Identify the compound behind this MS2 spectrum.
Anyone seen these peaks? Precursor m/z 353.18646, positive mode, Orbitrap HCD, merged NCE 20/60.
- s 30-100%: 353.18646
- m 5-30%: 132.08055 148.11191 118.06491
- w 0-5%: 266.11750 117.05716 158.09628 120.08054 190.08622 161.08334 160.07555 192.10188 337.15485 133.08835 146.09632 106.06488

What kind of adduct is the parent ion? [M+H]+
What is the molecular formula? C21H24N2O3
Classification: Quinolines and derivatives / Aminoquinolines and derivatives
Structure, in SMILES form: COc1cc2c(cc1OC)N1C(=O)CC34C=CCN5CCC2C(CC3)C514
Genus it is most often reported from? Schizozygia
